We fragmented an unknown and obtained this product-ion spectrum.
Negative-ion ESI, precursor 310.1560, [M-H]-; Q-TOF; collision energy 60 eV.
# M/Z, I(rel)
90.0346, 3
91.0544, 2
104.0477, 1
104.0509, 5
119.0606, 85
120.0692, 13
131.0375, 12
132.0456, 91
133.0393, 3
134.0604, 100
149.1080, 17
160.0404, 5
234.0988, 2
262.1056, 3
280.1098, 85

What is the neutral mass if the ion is [M-H]-? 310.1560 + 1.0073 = 311.1633 Da.
Elemental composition C18H21N3O2 (-0.3 ppm, RDBE 10), picked from 26 formulas within 10 ppm.
Observed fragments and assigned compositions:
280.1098 C16H14N3O2-, loss of C2H6
160.0404 C9H6NO2-, loss of C9H14N2
149.1080 C9H13N2-, loss of C9H7NO2
134.0604 C8H8NO-, loss of C10H12N2O
132.0456 C8H6NO-, loss of C10H14N2O
131.0375 C8H5NO-, loss of C10H15N2O
120.0692 C7H8N2-, loss of C11H12NO2
119.0606 C7H7N2-, loss of C11H13NO2
104.0509 C7H6N-, loss of C11H14N2O2
Substructures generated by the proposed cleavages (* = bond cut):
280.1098 *N(C)c1cccc(NC(=O)c2cc3c([nH]c2=O)CCC3)c1
160.0404 *C(=O)c1cc2c([nH]c1=O)CCC2
149.1080 *Nc1cccc(N(C)CC)c1
134.0604 *c1cc2c([nH]c1=O)CCC2
Record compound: N-{3-[ethyl(methyl)amino]phenyl}-2-oxo-1H,2H,5H,6H,7H-cyclopenta[b]pyridine-3-carboxamide [C18H21N3O2] C1CCc2[nH]c(=O)c(C(=O)Nc3cccc(N(C)CC)c3)cc21
